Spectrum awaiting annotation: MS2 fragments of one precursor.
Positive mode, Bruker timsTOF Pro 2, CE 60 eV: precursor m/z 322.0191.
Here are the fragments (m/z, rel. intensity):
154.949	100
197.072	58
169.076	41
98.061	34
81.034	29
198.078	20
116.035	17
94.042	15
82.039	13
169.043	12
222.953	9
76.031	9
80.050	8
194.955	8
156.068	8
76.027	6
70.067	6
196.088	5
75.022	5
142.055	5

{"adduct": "[M+H]+", "neutral_mass": "321.0113", "precursor_ion": "C13H13BrN3O2+", "fragments": "197.072 C12H9N2O+; 169.076 C11H9N2+; 154.949 C6H4Br+; 98.061 C5H8NO+; 94.042 C4H4N3+; 81.034 C5H5O+; 80.050 C5H6N+; 76.031 C6H4+", "formula": "C13H12BrN3O2", "rdbe": "9", "groups": "amide, benzene ring, aryl bromide", "smiles": "NC(=O)C1CCC1c1nc(-c2ccc(Br)cc2)no1"}
